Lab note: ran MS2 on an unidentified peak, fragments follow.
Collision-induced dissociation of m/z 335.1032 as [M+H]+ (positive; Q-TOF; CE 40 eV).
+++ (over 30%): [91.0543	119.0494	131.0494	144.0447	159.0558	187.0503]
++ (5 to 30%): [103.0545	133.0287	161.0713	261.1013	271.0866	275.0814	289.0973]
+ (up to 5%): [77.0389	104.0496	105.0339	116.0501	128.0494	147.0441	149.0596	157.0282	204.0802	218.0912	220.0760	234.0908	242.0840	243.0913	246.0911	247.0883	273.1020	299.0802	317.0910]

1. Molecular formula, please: C19H14N2O4
2. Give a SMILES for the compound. O=C1OC(C(=O)Nc2cccc(-c3ncco3)c2)Cc2ccccc21
